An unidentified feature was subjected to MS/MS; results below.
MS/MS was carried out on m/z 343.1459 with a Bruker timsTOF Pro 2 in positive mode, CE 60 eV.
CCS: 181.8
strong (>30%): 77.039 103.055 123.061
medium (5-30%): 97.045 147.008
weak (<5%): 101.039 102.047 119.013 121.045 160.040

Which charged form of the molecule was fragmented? [M+H]+
Empirical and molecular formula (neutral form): C19H19FN2O3
What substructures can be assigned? amide, lactam, benzene ring, aryl fluoride
Structure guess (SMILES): Cc1ccc(F)c(CN(C)C(=O)c2ccc3c(c2)C(=O)NCCO3)c1
